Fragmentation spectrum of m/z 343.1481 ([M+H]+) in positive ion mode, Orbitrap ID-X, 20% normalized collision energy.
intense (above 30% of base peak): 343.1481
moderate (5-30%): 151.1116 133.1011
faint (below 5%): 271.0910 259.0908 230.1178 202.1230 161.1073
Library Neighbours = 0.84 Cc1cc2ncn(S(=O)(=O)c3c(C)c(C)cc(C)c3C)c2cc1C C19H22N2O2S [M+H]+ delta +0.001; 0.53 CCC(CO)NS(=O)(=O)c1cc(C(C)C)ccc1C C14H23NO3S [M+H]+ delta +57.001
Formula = C16H23FN2O3S
Fragments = 259.0908 C11H16FN2O2S+
Rdbe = 6
Groups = tertiary amine, sulfonamide, benzene ring, pyrrolidine, aryl fluoride
Smiles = Cc1cc(F)ccc1S(=O)(=O)NC1CCN(C2CCOCC2)C1
